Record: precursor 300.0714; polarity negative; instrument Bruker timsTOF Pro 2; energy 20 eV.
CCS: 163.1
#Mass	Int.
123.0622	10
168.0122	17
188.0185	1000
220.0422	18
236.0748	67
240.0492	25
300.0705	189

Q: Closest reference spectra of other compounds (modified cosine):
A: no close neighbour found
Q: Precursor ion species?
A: [M-H]-
Q: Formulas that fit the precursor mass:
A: C13H16FNO4S (+0.9 ppm), C14H17F2NS2 (+5.4 ppm), C11H19ClF2NO2P (-7.7 ppm), C11H15F4NO2S (+9.0 ppm); 44 CHNOPSFCl formulas within 10 ppm
Q: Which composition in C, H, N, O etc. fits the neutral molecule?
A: C13H16FNO4S
Q: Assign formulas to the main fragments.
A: 236.0748 C12H14NO2S-, 188.0185 C7H7FNO2S-
Q: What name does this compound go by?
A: 2-[1-(2-fluoro-5-methylbenzenesulfonamido)cyclobutyl]acetic acid
Q: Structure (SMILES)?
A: Cc1ccc(F)c(S(=O)(=O)NC2(CC(=O)O)CCC2)c1
